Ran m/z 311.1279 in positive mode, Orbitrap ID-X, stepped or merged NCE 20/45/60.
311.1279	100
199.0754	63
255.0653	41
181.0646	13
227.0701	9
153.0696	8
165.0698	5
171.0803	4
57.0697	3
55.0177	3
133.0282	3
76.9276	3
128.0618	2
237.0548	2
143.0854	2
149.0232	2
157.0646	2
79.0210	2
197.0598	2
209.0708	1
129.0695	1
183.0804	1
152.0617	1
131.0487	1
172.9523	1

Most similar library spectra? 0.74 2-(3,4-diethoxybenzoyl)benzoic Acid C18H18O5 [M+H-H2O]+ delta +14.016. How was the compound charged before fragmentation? [M+H]+. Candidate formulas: C19H18O4 (+0.4 ppm), C16H19FO5 (-3.3 ppm), C12H15F5N4 (-3.4 ppm); 21 CHNOPSFCl formulas within 5 ppm. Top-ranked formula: C19H18O4. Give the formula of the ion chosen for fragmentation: C19H19O4+. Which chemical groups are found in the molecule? phenol; benzene ring. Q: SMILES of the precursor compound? CCCCOc1ccc(-c2cc3ccc(O)cc3oc2=O)cc1. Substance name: 3-(4-butoxyphenyl)-7-hydroxychromen-2-one.
